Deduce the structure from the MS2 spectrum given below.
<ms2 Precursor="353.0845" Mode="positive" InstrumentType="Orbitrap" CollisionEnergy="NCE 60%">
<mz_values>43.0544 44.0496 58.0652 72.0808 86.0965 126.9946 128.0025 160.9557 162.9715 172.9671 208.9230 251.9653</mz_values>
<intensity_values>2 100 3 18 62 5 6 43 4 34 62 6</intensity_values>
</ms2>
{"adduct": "[M+H]+", "formula": "C14H22Cl2N2O2S", "smiles": "CC(C)NCCN(C(C)C)S(=O)(=O)c1ccc(Cl)cc1Cl"}
